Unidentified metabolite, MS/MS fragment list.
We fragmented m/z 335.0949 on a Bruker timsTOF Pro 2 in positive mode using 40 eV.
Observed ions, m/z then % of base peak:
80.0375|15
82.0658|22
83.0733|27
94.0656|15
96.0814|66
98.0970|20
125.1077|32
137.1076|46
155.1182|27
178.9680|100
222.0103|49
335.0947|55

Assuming [M+H]+, subtracting the adduct gives 335.0949 - 1.0073 = 334.0876 Da for the neutral.
There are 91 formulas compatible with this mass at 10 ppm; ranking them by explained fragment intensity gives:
C12H16ClF5N2O +1.5 ppm, 100%
C11H16F5N2O2P +2.0 ppm, 100%
C12H19ClN4O3S +2.9 ppm, 100%
Peak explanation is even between C12H19ClN4O3S and C12H16ClF5N2O. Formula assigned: C12H19ClN4O3S (+2.9 ppm, RDBE 5).
Given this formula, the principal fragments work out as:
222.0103 C6H9ClN3O2S+, loss of C6H11NO
178.9680 C4H4ClN2O2S+, loss of C8H16N2O
155.1182 C8H15N2O+, loss of C4H5ClN2O2S
137.1076 C8H13N2+, loss of C4H7ClN2O3S
125.1077 C7H13N2+, loss of C5H7ClN2O3S
96.0814 C6H10N+, loss of C6H10ClN3O3S
83.0733 C5H9N+, loss of C7H11ClN3O3S
Assign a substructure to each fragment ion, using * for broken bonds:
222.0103 *CCN(*)S(=O)(=O)c1c(Cl)cnn1C
178.9680 *S(=O)(=O)c1c(Cl)cnn1C
155.1182 *N1CCOC2CCN(C)CC21
96.0814 *C1CCN(C)CC1*
On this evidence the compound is 4-chloro-1-methyl-5-({6-methyl-octahydro-2H-pyrido[4,3-b][1,4]oxazin-4-yl}sulfonyl)-1H-pyrazole (C12H19ClN4O3S), SMILES n1cc(Cl)c(S(=O)(=O)N2CCOC3CCN(C)CC32)n1C.
